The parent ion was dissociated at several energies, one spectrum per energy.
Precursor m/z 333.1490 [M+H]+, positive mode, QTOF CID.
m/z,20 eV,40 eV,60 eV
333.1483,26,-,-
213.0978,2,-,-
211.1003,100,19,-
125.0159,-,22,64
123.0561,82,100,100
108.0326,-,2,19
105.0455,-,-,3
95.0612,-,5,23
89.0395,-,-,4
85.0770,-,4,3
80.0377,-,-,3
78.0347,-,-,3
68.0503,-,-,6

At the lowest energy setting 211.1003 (C11H16ClN2+) is the base peak; at the highest, 123.0561 (C6H7N2O+) is.
1. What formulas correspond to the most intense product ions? 211.1003 C11H16ClN2+; 125.0159 C7H6Cl+; 123.0561 C6H7N2O+; 95.0612 C5H7N2+
2. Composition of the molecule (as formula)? C17H21ClN4O
3. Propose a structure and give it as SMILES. CCc1[nH]ncc1C(=O)N1CCN(Cc2cccc(Cl)c2)CC1
